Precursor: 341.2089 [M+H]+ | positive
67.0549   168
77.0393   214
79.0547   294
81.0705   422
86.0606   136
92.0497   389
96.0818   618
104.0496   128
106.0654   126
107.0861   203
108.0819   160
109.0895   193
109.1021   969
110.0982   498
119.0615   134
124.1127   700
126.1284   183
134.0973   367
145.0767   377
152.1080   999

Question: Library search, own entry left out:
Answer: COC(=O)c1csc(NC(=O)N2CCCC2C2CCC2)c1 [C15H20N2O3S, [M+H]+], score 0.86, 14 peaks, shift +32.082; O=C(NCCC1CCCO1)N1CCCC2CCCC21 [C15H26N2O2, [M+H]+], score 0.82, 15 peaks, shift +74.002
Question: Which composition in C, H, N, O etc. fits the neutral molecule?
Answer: C18H24N6O
Question: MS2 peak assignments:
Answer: 152.1080 C9H14NO+, 124.1127 C8H14N+, 109.1021 C8H13+
Question: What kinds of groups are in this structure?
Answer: urea; benzene ring; piperidine
Question: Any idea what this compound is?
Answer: N-[1-(1-phenyl-1H-1,2,3,4-tetrazol-5-yl)ethyl]-octahydro-1H-cyclopenta[b]pyridine-1-carboxamide
Question: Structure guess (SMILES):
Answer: CC(NC(=O)N1CCCC2CCCC21)c1nnnn1-c1ccccc1
Question: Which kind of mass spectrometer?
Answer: Bruker timsTOF Pro 2
Question: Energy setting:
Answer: 60 eV
Question: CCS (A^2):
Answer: 186.2
